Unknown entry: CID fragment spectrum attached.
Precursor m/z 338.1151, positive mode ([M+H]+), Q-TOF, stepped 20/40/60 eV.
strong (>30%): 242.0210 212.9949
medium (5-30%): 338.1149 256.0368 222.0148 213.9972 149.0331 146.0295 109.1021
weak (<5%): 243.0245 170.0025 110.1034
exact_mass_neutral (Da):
337.1072
What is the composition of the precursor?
C13H19F3N3O2S+
Fragmentation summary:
256.0368 C7H9F3N3O2S+; 242.0210 C6H7F3N3O2S+; 222.0148 C6H6F2N3O2S+; 212.9949 C5H4F3N2O2S+; 109.1021 C8H13+
Formula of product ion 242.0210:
C6H7F3N3O2S+
From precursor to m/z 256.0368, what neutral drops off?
C6H10
Write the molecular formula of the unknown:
C13H18F3N3O2S
IHD?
5
What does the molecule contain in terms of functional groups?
sulfonamide, pyrazole, trifluoromethyl
What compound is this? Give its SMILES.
Cn1cc(S(=O)(=O)N2CC(C)(C)C2C2CC2)c(C(F)(F)F)n1
What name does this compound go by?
4-[(2-cyclopropyl-3,3-dimethylazetidin-1-yl)sulfonyl]-1-methyl-3-(trifluoromethyl)-1H-pyrazole
